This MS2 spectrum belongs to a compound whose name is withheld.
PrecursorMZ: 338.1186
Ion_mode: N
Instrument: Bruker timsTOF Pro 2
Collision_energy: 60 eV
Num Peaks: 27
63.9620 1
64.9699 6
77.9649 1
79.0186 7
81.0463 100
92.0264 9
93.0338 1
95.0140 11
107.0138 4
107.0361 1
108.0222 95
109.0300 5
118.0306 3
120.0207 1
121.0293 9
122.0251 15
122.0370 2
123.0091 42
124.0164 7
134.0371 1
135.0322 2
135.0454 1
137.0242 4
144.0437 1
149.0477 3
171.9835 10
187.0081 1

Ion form [M-H]-; neutral M computed as 338.1186 + 1.0073 = 339.1259.
Formula: C15H21N3O4S, +1.8 ppm, RDBE 7 (one of 58 candidates at 10 ppm).
Observed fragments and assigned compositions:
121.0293 C7H5O2-, loss of C8H15N3O2S
81.0463 C4H5N2-, loss of C11H15NO4S
64.9699 HO2S-, loss of C15H19N3O2
These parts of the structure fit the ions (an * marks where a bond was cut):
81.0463 *n1ccnc1C
The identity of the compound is COc1ccc(OC)c(S(=O)(=O)NCCCn2ccnc2C)c1, formula C15H21N3O4S.
